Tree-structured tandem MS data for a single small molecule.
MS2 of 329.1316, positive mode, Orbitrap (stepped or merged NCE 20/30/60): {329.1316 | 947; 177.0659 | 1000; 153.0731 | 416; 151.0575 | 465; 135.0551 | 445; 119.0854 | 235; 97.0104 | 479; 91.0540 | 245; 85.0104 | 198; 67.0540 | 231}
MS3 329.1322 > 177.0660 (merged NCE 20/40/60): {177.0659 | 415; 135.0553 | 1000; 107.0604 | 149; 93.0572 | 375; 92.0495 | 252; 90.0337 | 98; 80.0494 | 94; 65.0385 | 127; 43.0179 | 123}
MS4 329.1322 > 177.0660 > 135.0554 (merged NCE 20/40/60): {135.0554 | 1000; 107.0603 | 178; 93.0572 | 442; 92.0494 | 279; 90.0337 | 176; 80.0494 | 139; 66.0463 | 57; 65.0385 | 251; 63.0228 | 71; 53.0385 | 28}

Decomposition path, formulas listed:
C18H21N2O2S+ -(C9H12S)-> C9H9N2O2+ -(C2H2O)-> C7H7N2O+
{"adduct": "[M+H]+", "formula": "C18H20N2O2S", "smiles": "O=C(C)Nc1cccc(NC(=O)C2(c3cccs3)CCCC2)c1"}
